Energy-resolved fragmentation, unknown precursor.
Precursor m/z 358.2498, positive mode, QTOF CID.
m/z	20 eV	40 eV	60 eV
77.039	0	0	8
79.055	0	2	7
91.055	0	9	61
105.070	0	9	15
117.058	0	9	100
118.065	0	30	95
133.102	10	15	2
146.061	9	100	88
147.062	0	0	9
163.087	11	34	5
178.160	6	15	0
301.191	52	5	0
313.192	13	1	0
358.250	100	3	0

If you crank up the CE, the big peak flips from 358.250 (C21H32N3O2+) to 117.058 (C8H7N+).
1. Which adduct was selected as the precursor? [M+H]+
2. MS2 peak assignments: 313.192 C19H25N2O2+, 301.191 C18H25N2O2+, 178.160 C12H20N+, 163.087 C9H11N2O+, 146.061 C9H8NO+, 133.102 C10H13+, 118.065 C8H8N+, 117.058 C8H7N+
3. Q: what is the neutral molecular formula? C21H31N3O2
4. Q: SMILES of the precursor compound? CCN1CC2(CC(O)C(NC(=O)c3cccnc3C3CC3)C2)C1C(C)C
